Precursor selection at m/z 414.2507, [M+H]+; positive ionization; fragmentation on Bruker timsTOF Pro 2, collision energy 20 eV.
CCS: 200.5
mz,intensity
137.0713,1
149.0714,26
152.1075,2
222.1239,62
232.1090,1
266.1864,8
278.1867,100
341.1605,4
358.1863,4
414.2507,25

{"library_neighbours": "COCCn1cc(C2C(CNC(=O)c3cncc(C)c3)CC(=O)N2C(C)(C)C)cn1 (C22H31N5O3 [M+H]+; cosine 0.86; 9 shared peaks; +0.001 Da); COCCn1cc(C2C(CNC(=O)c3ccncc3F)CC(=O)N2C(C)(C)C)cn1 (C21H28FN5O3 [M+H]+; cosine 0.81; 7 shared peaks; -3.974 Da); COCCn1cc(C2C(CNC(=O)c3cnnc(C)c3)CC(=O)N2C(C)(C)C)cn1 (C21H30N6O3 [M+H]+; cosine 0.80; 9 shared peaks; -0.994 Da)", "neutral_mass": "413.2427", "formula": "C22H31N5O3", "smiles": "O=C1CC(CNC(=O)c2cccc(C)n2)C(c2cnn(CCOC)c2)N1C(C)(C)C"}
